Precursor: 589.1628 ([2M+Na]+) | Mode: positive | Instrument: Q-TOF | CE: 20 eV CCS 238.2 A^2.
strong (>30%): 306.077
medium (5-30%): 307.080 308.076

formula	C13H17NO4S
precursor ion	C26H34N2NaO8S2+
